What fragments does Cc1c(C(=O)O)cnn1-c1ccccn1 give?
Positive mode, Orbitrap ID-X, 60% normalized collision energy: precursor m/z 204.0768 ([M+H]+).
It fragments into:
MINOR: [90.0460 / 109.0393 [C5H5N2O+] / 119.0600 / 130.0647]
MODERATE: [51.0227 / 110.0597 / 117.0569]
MAJOR: [78.0334 [C5H4N+] / 96.0440]
